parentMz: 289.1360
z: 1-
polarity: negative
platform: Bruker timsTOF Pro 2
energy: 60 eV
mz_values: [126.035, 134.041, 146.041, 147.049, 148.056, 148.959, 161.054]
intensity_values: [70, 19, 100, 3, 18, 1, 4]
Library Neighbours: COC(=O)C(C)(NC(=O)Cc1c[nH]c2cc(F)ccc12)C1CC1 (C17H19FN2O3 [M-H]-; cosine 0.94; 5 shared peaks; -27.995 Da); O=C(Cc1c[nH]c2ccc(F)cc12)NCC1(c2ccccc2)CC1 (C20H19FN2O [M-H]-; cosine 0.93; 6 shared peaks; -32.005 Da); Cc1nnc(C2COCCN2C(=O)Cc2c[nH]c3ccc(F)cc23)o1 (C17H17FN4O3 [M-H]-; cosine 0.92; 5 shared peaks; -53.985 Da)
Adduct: [M-H]-
Formula: C16H19FN2O2
Smiles: O=C(Cc1c[nH]c2cc(F)ccc12)NCC1CCCCO1
